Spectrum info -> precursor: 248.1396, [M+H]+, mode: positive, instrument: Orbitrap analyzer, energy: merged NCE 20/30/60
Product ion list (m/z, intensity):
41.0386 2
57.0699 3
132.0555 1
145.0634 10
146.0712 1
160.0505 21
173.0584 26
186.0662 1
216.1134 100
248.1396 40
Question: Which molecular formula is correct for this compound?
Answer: C13H17N3O2
Question: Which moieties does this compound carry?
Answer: methoxy; carbamate; benzene ring; imidazole
Question: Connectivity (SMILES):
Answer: CCCCc1ccc2nc(NC(=O)OC)[nH]c2c1
Question: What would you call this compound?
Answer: Parbendazole
